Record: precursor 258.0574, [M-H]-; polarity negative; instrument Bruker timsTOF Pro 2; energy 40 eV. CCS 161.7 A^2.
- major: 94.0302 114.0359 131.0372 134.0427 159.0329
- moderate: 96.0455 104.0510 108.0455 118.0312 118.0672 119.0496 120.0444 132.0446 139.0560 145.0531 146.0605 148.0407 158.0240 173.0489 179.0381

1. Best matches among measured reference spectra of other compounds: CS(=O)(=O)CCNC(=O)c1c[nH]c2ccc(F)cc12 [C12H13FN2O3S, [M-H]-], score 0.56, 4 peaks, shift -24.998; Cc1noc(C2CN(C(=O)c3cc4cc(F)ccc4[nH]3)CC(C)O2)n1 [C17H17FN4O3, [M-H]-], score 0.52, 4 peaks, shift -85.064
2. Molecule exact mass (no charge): 259.0656
3. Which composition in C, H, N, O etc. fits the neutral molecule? C11H11F2NO4
4. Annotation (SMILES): CC1(C(=O)NCc2ccc(C(=O)O)o2)CC1(F)F
5. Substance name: 5-{[(2,2-difluoro-1-methylcyclopropyl)formamido]methyl}furan-2-carboxylic acid
